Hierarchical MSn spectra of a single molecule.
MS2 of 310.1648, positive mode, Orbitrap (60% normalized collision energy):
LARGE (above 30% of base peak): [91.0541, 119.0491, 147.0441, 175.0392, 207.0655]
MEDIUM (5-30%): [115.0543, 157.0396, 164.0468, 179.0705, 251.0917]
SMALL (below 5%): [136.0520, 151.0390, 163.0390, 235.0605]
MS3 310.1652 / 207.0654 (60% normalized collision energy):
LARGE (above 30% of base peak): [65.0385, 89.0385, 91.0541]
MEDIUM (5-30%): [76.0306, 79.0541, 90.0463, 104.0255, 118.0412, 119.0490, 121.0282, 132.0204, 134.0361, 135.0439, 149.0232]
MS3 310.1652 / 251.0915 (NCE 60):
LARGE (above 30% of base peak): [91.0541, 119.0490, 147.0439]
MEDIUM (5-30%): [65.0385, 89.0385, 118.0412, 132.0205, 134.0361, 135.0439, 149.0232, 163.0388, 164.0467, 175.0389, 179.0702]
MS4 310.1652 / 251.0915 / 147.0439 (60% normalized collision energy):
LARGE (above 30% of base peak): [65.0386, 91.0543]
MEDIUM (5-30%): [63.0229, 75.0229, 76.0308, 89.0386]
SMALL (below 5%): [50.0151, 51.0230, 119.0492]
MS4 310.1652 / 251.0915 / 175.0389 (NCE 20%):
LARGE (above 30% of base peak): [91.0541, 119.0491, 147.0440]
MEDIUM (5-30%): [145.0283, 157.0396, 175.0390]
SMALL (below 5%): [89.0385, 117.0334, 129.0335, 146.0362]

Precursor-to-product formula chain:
C16H24NO5+, minus C5H13NO gives C11H11O4+
C16H24NO5+, minus C3H9N gives C13H15O5+, minus C4H8O3 gives C9H7O2+
C16H24NO5+, minus C3H9N gives C13H15O5+, minus C3H8O2 gives C10H7O3+
Question: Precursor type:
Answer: [M]+
Question: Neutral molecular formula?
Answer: C16H24NO5+
Question: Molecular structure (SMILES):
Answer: COc1cc(C=CC(=O)OCC[N+](C)(C)C)cc(OC)c1O
Question: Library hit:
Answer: sinapine iodide
